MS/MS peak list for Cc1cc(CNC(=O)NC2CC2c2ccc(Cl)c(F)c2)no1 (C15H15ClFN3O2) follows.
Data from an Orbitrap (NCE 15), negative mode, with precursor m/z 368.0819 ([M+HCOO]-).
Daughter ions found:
<peak_mz>44.998 82.029 322.077 368.082</peak_mz>
<intensity>1.00 0.10 0.13 0.02</intensity>
